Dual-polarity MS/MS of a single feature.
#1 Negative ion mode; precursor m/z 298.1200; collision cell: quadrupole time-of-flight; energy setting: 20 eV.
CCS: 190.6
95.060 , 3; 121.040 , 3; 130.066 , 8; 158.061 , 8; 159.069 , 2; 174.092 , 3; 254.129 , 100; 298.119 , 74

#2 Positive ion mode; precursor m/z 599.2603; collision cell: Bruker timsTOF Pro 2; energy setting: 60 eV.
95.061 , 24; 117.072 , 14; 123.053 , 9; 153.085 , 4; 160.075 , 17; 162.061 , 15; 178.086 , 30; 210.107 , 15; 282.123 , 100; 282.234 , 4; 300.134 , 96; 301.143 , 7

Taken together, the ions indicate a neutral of 299.1273 from 298.1200 as [M-H]-; 299.1265 from 599.2603 as [2M+H]+.
Give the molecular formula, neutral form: C16H17N3O3
Key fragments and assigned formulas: from the [2M+H]+ precursor, 300.134 C16H18N3O3+, 282.123 C16H16N3O2+, 178.086 C10H12NO2+, 160.075 C10H10NO+, 95.061 C5H7N2+
Report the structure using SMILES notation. Cn1cc(CC(=O)N2CCc3c(cccc3C(=O)O)C2)cn1
